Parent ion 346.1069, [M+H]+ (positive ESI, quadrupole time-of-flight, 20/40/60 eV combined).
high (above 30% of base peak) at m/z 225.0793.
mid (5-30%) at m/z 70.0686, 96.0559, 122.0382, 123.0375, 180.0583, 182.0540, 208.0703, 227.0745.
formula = C16H16ClN5O2
smiles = O=C(Nc1ccncn1)NC1CCCN(c2ccccc2Cl)C1=O
